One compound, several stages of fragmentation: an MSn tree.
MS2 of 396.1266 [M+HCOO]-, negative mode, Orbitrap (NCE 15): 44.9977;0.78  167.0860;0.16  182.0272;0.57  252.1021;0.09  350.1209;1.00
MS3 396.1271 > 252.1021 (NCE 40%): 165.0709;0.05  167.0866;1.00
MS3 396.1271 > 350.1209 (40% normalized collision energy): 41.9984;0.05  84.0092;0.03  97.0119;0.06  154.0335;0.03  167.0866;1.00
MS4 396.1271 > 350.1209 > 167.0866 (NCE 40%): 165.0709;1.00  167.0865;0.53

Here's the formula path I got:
C22H22NO4S- -(C6H8O2S)-> C16H14NO2-
C22H22NO4S- -(CH2O2)-> C21H20NO2S- -(C8H9NO2S)-> C13H11-
FORMULA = C21H21NO2S
SMILES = Cc1ccsc1C(O)CNC(=O)C(c1ccccc1)c1ccccc1
